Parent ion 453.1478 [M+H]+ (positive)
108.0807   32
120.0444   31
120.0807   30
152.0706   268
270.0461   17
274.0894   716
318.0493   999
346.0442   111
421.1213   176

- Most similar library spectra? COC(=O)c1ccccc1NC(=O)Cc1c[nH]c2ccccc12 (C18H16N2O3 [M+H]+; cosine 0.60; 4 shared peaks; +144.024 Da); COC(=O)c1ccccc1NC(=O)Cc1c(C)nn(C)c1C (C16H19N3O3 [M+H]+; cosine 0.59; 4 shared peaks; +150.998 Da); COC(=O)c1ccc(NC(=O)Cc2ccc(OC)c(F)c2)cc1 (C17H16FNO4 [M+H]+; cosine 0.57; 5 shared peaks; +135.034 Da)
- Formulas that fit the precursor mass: C24H24N2O5S (-0.2 ppm), C27H20F4O2 (+1.3 ppm), C12H24F3N6O7P (+2.0 ppm), C17H27ClF2N6S2 (+2.2 ppm), C12H27F2N6O6PS (-2.9 ppm); 144 CHNOPSFCl formulas within 5 ppm
- What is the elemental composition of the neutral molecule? C24H24N2O5S
- Which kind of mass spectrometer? Orbitrap ID-X
- Collision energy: 15% (normalized)
